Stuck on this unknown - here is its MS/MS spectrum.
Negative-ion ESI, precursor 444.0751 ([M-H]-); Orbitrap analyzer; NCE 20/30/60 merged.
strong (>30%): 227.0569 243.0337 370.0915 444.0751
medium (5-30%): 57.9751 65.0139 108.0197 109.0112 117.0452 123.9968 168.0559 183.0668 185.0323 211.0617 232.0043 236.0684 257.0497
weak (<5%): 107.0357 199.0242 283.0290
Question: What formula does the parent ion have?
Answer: C20H13F3N5O2S-
Question: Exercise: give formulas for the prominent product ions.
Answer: 257.0497 C12H9N4OS-; 243.0337 C11H7N4OS-; 57.9751 CNS-
Question: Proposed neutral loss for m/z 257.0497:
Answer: C8H4F3NO
Question: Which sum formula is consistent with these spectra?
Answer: C20H14F3N5O2S
Question: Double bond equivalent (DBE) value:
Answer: 15
Question: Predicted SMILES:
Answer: O=C(CSc1nc2[nH]ncc2c(=O)n1-c1ccccc1)Nc1cccc(C(F)(F)F)c1
